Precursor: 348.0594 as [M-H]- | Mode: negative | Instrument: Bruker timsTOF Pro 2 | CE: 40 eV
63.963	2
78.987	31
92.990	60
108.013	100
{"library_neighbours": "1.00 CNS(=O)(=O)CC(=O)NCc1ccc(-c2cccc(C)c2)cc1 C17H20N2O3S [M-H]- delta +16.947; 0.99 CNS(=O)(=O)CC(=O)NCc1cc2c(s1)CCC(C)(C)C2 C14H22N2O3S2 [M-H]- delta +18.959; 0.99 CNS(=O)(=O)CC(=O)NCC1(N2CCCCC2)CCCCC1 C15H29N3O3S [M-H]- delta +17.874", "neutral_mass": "349.0663", "formula": "C13H17ClFN3O3S", "fragments": "108.013 C2H6NO2S-; 78.987 CH3O2S-", "smiles": "CNS(=O)(=O)CC(=O)NC1CCN(c2ccc(F)c(Cl)c2)C1"}
